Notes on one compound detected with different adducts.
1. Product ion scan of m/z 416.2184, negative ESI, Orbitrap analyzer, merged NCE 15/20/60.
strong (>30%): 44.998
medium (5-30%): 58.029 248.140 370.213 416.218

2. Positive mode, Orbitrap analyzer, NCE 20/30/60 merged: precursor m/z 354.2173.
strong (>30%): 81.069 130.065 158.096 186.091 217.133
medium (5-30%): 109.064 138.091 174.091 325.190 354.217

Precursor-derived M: 371.2202 from 416.2184 as [M+HCOO]-; 371.2206 from 354.2173 as [M+H-H2O]+.
Q: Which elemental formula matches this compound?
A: C21H29N3O3
Q: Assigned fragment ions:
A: from the [M+HCOO]- precursor, 370.213 C21H28N3O3-; 248.140 C13H18N3O2-; 58.029 C2H4NO-
Q: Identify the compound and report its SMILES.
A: CC(=O)NCC12CC(C(=O)NCCc3ccccc3)(C1)C1(CCNCC1)O2
